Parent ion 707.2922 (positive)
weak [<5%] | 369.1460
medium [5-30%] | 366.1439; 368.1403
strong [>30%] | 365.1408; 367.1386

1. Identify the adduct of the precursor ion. [2M+Na]+
2. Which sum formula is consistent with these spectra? C17H24ClFN2O2
3. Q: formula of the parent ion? C34H48Cl2F2N4NaO4+
4. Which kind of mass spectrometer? Bruker timsTOF Pro 2
5. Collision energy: 60 eV
6. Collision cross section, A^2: 253.3
